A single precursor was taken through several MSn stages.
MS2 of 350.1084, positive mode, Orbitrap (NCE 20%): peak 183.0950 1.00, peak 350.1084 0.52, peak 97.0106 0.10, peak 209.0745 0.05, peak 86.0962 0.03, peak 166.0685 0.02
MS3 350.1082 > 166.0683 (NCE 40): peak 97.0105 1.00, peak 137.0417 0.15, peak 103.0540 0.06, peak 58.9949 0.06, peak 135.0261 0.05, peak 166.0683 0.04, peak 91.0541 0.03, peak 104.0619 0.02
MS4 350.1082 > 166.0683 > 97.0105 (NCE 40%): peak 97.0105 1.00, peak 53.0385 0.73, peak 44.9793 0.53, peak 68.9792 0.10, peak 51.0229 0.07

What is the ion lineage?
C17H21ClN3OS+ -(C8H9ClN2O)-> C9H12NS+ -(C4H7N)-> C5H5S+
1. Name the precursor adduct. [M+H]+
2. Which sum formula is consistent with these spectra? C17H20ClN3OS
3. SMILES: c1cc(Cl)ccc1CNC(=O)NC1CCN(Cc2ccsc2)C1
